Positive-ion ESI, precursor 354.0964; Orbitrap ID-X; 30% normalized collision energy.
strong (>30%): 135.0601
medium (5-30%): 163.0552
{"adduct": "[M+H-H2O]+", "neutral_mass": "371.0991", "precursor_ion": "C20H17FNO2S+", "fragments": "163.0552 C10H8FO+; 135.0601 C9H8F+", "formula": "C20H18FNO3S", "rdbe": "12", "groups": "amide, alcohol, benzene ring, furan, thiophene, aryl fluoride", "smiles": "O=C(NCC(O)c1ccc(-c2ccco2)s1)C1(c2ccc(F)cc2)CC1"}
